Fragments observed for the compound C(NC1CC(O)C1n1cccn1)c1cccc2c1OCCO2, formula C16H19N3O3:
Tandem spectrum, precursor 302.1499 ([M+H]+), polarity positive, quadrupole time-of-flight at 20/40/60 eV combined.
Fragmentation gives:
302.1507 Th / 11 <C16H20N3O3+> | 149.0605 Th / 100 <C9H9O2+> | 121.0651 Th / 3 <C8H9O+> | 105.0338 Th / 7 <C7H5O+> | 103.0544 Th / 5 <C8H7+> | 93.0701 Th / 3 <C7H9+> | 91.0544 Th / 5 <C7H7+> | 77.0386 Th / 13 <C6H5+>
Ion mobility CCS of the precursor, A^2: 168.5
